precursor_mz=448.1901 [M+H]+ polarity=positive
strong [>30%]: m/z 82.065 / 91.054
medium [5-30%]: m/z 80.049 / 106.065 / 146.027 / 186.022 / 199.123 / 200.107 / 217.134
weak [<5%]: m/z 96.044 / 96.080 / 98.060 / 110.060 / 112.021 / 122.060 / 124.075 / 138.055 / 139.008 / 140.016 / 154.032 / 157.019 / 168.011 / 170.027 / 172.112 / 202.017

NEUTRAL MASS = 447.1828
FORMULA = C22H29N3O5S
FRAGMENTS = 217.134 C13H17N2O+; 200.107 C13H14NO+; 186.022 C7H8NO3S+; 146.027 C5H8NO2S+; 106.065 C7H8N+; 91.054 C7H7+; 82.065 C5H8N+; 80.049 C5H6N+
SMILES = CCOC(=O)c1c(C)[nH]c(C)c1S(=O)(=O)N1CCC(C(=O)NCc2ccccc2)CC1
NAME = ETHYL 4-{[4-(BENZYLCARBAMOYL)PIPERIDIN-1-YL]SULFONYL}-2,5-DIMETHYL-1H-PYRROLE-3-CARBOXYLATE
INSTRUMENT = Orbitrap ID-X
COLLISION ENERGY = 60% (normalized)
